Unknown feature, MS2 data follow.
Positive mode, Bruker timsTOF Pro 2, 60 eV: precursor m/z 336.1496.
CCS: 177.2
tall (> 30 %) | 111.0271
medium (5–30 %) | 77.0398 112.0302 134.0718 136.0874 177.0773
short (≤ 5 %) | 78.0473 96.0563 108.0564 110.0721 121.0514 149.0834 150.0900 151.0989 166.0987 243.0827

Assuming [M+H]+, subtracting the adduct gives 336.1496 - 1.0073 = 335.1423 Da for the neutral.
formula_candidates=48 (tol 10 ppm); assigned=C15H21N5O2S; error=+2.2 ppm; rdbe=8
Reading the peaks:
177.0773 C8H9N4O+, loss of C7H13NOS
151.0989 C7H11N4+, loss of C8H11NO2S
136.0874 C7H10N3+, loss of C8H12N2O2S
134.0718 C7H8N3+, loss of C8H14N2O2S
111.0271 C6H7S+, loss of C9H15N5O2
So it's COCc1nc2n(n1)CCCC2NC(=O)NCc1sccc1C, which fits C15H21N5O2S.
